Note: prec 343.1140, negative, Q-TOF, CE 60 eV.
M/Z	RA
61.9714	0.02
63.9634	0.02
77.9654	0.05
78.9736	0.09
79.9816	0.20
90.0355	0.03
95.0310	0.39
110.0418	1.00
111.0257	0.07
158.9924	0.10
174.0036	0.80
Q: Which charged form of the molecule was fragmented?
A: [M-H]-
Q: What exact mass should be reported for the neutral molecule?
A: 344.1206
Q: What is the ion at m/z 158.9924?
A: C6H4FO2S-
Q: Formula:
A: C15H21FN2O4S
Q: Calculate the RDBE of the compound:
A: 6
Q: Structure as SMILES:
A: CC1CN(C(=O)CCCNS(=O)(=O)c2ccc(F)cc2)CCO1
